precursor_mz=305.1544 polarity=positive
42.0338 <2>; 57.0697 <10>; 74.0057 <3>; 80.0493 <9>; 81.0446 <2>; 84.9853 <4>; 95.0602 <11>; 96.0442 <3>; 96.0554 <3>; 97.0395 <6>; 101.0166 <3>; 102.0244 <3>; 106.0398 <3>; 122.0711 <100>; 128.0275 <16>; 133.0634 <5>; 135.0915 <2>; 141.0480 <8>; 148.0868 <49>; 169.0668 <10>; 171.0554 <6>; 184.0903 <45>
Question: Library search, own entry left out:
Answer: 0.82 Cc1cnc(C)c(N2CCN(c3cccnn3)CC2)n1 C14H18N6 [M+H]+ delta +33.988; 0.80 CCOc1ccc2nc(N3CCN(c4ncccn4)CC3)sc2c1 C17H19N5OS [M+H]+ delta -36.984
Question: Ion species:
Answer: [M+H]+
Question: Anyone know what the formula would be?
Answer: C14H20N6S
Question: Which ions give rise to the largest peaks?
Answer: 184.0903 C8H14N3S+; 169.0668 C7H11N3S+; 148.0868 C8H10N3+; 141.0480 C6H9N2S+; 133.0634 C7H7N3+; 128.0275 C4H6N3S+; 122.0711 C6H8N3+; 57.0697 C4H9+
Question: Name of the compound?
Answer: 2-[4-(5-tert-butyl-1,3,4-thiadiazol-2-yl)piperazin-1-yl]pyrimidine
Question: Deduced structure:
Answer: CC(C)(C)c1nnc(N2CCN(c3ncccn3)CC2)s1
Question: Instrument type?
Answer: Orbitrap ID-X
Question: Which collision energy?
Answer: 60% (normalized)
